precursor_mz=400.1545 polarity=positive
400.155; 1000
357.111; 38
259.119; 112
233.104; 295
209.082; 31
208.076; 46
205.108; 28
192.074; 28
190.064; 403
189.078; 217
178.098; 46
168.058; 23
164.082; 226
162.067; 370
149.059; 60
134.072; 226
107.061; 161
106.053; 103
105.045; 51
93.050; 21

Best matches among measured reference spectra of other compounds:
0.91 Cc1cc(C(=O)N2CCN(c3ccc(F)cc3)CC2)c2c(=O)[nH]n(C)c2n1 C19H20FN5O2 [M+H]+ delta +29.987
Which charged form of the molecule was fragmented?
[M+H]+
Formula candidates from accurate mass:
C23H23F2NOS (+1.0 ppm), C20H22ClN5O2 (+2.6 ppm), C14H24ClF2N5O4 (-3.2 ppm), C15H20ClF2N9 (-6.5 ppm); 118 CHNOPSFCl formulas within 10 ppm
From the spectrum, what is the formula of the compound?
C20H22ClN5O2
Best-matching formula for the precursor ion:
C20H23ClN5O2+
Unsaturation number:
12
What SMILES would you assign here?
Cc1cc(C(=O)N2CCN(c3cc(Cl)ccc3C)CC2)c2c(=O)[nH]n(C)c2n1
MS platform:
Bruker timsTOF Pro 2
CE:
stepped 20/40/60 eV
CCS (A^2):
196.6
